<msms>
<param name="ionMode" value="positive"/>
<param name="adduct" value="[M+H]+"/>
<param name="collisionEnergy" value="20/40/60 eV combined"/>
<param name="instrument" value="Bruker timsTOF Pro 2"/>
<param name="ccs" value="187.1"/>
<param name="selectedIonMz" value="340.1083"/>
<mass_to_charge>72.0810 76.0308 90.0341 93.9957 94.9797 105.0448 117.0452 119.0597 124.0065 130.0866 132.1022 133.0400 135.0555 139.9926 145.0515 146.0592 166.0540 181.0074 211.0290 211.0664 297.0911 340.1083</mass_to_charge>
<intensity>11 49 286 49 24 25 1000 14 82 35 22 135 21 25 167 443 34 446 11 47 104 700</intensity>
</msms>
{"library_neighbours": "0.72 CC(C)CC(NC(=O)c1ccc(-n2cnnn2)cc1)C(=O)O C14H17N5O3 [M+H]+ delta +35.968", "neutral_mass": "339.1001", "formula": "C13H17N5O4S", "smiles": "c1nnnn1-c1ccc(S(=O)(=O)N(CCC)CC(=O)OC)cc1"}
